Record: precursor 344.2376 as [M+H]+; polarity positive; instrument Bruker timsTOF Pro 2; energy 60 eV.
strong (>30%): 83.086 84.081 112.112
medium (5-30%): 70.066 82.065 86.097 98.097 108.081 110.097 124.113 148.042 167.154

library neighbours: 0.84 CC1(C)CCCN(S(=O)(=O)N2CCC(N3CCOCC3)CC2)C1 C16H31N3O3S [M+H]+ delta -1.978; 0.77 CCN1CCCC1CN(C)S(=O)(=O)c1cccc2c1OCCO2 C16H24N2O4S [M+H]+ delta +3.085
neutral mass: 343.2293
formula: C17H33N3O2S
precursor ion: C17H34N3O2S+
fragments: 112.112 C7H14N+; 110.097 C7H12N+; 98.097 C6H12N+; 86.097 C5H12N+; 84.081 C5H10N+; 83.086 C6H11+; 82.065 C5H8N+; 70.066 C4H8N+
smiles: CC1CC(C)CN(S(=O)(=O)N2CCC(N3CCCCC3)CC2)C1
